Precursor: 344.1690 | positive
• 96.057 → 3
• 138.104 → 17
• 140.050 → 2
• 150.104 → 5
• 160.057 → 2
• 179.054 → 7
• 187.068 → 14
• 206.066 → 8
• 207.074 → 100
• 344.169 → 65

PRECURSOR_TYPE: [M+H]+. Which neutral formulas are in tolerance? C18H19F2N5 (+2.5 ppm), C11H25N3O9 (+7.7 ppm), C11H24F2N5O3P (+9.4 ppm); 43 CHNOPSFCl formulas within 10 ppm. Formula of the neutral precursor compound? C18H19F2N5. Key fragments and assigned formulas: 207.074 C11H9F2N2+, 187.068 C11H8FN2+, 138.104 C7H12N3+. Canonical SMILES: Cc1cc(NCc2nnc3n2CCCCC3)c2ccc(F)c(F)c2n1. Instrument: Bruker timsTOF Pro 2. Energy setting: stepped 20/40/60 eV. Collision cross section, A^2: 185.4.
